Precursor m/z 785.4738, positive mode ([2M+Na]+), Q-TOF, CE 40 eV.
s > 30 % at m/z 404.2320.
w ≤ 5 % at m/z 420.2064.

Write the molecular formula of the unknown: C23H31N3O2. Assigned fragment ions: 404.2320 C23H31N3NaO2+. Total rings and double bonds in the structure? 10.
